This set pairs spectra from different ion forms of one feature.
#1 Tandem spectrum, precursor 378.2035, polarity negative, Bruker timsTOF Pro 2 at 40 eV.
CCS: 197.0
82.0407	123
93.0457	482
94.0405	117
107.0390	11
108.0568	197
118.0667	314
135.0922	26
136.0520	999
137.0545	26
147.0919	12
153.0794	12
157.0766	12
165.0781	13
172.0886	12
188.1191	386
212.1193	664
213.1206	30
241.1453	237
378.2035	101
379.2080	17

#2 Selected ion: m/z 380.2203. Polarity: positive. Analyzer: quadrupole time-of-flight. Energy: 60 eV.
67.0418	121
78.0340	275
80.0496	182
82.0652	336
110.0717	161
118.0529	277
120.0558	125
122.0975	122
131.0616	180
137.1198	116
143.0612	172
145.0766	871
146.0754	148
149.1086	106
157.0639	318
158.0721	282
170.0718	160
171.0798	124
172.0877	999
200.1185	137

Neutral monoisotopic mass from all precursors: 379.2108 from 378.2035 as [M-H]-, 379.2130 from 380.2203 as [M+H]+.
Formula: C20H25N7O
Fragments: from the [M+H]+ precursor, 172.0877 C10H10N3+; 158.0721 C9H8N3+; 145.0766 C9H9N2+; 118.0529 C7H6N2+; 82.0652 C5H8N+
Smiles: CC1(C)Cc2c(cnn2-c2ccccn2)CN(C(=O)CCCc2c[nH]nn2)C1
